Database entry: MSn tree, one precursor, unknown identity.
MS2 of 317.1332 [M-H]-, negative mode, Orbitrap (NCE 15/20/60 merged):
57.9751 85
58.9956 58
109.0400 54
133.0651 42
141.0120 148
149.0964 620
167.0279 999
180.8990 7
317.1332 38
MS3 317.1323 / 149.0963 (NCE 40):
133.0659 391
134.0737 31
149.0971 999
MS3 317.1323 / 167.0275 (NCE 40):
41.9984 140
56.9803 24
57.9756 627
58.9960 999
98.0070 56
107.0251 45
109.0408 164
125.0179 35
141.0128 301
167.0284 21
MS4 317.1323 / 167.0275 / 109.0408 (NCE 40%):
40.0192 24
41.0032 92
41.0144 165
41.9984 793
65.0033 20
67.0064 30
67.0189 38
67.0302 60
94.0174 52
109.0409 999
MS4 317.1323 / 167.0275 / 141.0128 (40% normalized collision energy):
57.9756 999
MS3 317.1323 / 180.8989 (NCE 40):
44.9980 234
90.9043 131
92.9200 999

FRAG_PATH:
C17H21N2O2S-, minus C7H8N2OS gives C10H13O-
C17H21N2O2S-, minus C10H14O gives C7H7N2OS-, minus C2H2S gives C5H5N2O-
C17H21N2O2S-, minus C10H14O gives C7H7N2OS-, minus C2H2 gives C5H5N2OS-
Question: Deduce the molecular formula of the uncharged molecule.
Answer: C17H22N2O2S
Question: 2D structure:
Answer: Cc1cc(=O)nc(SCCOc2ccc(C(C)(C)C)cc2)[nH]1
